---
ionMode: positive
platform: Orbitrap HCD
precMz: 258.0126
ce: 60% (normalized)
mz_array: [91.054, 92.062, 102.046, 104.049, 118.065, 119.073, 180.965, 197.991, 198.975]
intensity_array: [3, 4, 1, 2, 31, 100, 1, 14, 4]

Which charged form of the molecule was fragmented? [M+H]+
Peak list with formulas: 198.975 C8H8BrO+; 197.991 C8H9BrN+; 119.073 C8H9N+; 118.065 C8H8N+; 92.062 C7H8+
Empirical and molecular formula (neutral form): C10H12BrNO2
Substructures: ester; methoxy; primary amine; benzene ring; aryl bromide
Output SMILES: COC(=O)C(N)Cc1ccc(Br)cc1
